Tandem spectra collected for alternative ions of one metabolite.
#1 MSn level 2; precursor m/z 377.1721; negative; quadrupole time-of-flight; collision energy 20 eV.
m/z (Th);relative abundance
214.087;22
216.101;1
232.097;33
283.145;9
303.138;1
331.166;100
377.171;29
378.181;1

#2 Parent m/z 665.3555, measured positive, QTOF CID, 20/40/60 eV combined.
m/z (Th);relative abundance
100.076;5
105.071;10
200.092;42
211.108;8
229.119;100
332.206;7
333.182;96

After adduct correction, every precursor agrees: 332.1739 from 377.1721 as [M+HCOO]-, 332.1741 from 665.3555 as [2M+H]+.
- Formula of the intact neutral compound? C18H24N2O4
- Which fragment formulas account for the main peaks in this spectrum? from the [M+HCOO]- precursor, 331.166 C18H23N2O4-, 283.145 C17H19N2O2-, 214.087 C13H12NO2-
- Give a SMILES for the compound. CC(c1ccccc1)N1CC(C(=O)N2CC(O)CC2CO)CC1=O
